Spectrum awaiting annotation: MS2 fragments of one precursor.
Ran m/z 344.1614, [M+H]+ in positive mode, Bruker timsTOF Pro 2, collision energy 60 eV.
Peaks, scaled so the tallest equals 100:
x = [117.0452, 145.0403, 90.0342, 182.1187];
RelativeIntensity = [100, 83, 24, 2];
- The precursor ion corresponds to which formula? C18H22N3O4+
- Can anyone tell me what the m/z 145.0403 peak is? C8H5N2O+
- What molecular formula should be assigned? C18H21N3O4
- RDB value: 10
- Candidate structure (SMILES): O=C(O)C1CCOC1C1CCN(C(=O)c2cc3cccnc3[nH]2)CC1
